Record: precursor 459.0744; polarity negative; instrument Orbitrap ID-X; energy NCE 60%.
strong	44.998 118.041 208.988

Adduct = [M-H]-
Formula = C21H15F3N4O3S
Class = Benzenoids > Benzene and substituted derivatives > Trifluoromethylbenzenes
Smiles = O=C(NCc1ccc(S(=O)(=O)c2cccc(C(F)(F)F)c2)cc1)c1cnc2[nH]ncc2c1
